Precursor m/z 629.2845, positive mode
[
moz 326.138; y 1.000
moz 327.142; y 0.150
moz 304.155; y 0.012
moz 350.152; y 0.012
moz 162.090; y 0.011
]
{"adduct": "[2M+Na]+", "formula": "C17H21NO4", "smiles": "O=C(O)CCC1CCCCN1C(=O)C1COc2ccccc21", "name": "3-[1-(2,3-dihydro-1-benzofuran-3-carbonyl)piperidin-2-yl]propanoic acid", "instrument": "Bruker timsTOF Pro 2", "collision_energy": "stepped 20/40/60 eV", "ccs": "234.4"}
